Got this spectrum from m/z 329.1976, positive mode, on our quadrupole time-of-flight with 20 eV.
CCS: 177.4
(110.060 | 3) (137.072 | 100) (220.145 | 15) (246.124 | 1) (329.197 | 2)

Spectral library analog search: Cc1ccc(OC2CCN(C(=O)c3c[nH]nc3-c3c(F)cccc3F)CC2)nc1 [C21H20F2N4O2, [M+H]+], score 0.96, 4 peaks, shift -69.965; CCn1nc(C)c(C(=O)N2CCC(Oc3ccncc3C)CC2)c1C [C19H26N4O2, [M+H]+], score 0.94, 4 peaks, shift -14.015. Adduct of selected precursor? [M+H]+. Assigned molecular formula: C18H24N4O2. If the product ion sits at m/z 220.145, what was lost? C6H7NO. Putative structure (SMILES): Cc1ccc(OC2CCN(C(=O)c3c(C)nn(C)c3C)CC2)nc1. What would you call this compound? 5-methyl-2-{[1-(1,3,5-trimethyl-1H-pyrazole-4-carbonyl)piperidin-4-yl]oxy}pyridine.
